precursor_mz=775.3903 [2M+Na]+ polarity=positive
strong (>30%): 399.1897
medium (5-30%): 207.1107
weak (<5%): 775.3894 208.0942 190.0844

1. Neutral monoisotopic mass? 376.1998
2. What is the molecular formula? C20H28N2O5
3. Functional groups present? carboxylic acid, amide, lactam, methoxy, benzene ring
4. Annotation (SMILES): COc1cccc(C(C)(CC(=O)O)NC(=O)CN2CCCCCCC2=O)c1
5. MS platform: Bruker timsTOF Pro 2
6. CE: 20/40/60 eV combined
7. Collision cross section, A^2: 274.4
